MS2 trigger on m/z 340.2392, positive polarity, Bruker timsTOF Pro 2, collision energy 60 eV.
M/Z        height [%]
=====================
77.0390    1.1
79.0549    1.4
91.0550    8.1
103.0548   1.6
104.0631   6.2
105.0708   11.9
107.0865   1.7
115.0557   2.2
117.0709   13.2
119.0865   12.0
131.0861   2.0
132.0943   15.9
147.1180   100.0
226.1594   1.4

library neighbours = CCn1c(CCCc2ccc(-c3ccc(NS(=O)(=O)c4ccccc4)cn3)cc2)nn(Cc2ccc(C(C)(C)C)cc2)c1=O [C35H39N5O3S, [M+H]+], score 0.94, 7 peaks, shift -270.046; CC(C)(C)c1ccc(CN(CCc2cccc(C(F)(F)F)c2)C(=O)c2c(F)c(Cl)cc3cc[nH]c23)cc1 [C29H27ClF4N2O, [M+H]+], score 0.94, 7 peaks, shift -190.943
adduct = [M+H]+
candidate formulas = C19H34NO2P (-2.3 ppm), C21H29N3O (+2.5 ppm), C14H26FN9 (+7.1 ppm), C14H34N3O4P (+9.5 ppm); 17 CHNOPSFCl formulas within 10 ppm
formula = C21H29N3O
fragments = 147.1180 C11H15+; 132.0943 C10H12+; 117.0709 C9H9+
diagnostic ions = 91.0550 = benzyl/tropylium
groups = tertiary amine, benzene ring, pyrrolidine
smiles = CCc1nnc(C23CCC2CCN3Cc2cccc(C(C)(C)C)c2)o1
name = rac-(1R,5R)-2-[(3-tert-butylphenyl)methyl]-1-(5-ethyl-1,3,4-oxadiazol-2-yl)-2-azabicyclo[3.2.0]heptane
